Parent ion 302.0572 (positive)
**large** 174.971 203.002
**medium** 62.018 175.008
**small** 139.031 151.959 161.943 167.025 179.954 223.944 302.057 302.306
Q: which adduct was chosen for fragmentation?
[M+H]+
Possible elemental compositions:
C11H13Cl2N5O (+0.7 ppm), C15H12NO4P (-1.6 ppm), C15H4FN7 (-4.3 ppm), C9H17ClFN3OS2 (+4.5 ppm); 28 CHNOPSFCl formulas within 5 ppm
Composition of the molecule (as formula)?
C11H13Cl2N5O
Inferred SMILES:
CCOc1c(Cl)cc(Cl)cc1CNc1nnnn1C
MS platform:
Orbitrap ID-X
Collision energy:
NCE 30%
